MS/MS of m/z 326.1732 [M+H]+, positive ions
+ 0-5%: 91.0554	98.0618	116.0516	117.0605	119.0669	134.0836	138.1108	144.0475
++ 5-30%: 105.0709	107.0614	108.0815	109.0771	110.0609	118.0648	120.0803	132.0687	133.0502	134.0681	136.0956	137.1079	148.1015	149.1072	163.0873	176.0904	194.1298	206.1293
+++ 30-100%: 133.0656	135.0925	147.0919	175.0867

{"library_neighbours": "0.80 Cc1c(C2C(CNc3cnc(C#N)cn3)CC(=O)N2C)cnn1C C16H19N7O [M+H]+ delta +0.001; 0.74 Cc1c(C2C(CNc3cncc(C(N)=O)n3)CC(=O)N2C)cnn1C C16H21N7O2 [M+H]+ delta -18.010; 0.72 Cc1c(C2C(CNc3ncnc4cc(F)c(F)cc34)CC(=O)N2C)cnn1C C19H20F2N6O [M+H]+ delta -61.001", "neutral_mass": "325.1651", "formula": "C16H19N7O", "groups": "lactam, nitrile, pyrazole", "smiles": "Cc1c(C2C(CNc3nccnc3C#N)CC(=O)N2C)cnn1C", "instrument": "Bruker timsTOF Pro 2", "collision_energy": "40 eV", "ccs": "176.7"}
